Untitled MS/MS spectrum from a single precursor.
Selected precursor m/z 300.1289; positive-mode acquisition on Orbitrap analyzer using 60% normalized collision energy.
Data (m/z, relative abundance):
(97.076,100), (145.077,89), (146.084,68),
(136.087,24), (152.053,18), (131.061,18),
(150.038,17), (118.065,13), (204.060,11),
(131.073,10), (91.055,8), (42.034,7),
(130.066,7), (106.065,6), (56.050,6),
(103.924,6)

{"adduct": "[M+H-H2O]+", "precursor_ion": "C15H18N5S+", "fragments": "204.060 C10H10N3S+, 152.053 C8H10NS+, 150.038 C8H8NS+, 136.087 C7H10N3+, 106.065 C7H8N+, 97.076 C5H9N2+, 91.055 C7H7+, 42.034 C2H4N+", "formula": "C15H19N5OS", "groups": "amide, aniline nitrogen, benzene ring, pyrazole", "smiles": "Cc1cccc(NC(=S)NNC(=O)Cn2nc(C)cc2C)c1"}
